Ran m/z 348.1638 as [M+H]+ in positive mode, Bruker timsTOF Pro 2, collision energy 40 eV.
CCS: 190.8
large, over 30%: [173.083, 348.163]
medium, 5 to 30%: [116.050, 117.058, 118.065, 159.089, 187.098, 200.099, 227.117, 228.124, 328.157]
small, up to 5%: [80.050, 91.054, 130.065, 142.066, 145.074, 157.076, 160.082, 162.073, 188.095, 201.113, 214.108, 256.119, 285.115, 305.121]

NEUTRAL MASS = 347.1558
PRECURSOR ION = C17H20F2N5O+
FRAGMENTS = 328.157 C17H19FN5O+, 228.124 C12H14N5+, 187.098 C10H11N4+, 173.083 C9H9N4+, 160.082 C7H10F2N2+
FORMULA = C17H19F2N5O
SMILES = C=CCC(F)(F)C(=O)N1CCN(c2cc(-c3cccnc3)[nH]n2)CC1
NAME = 2,2-difluoro-1-{4-[3-(pyridin-3-yl)-1H-pyrazol-5-yl]piperazin-1-yl}pent-4-en-1-one
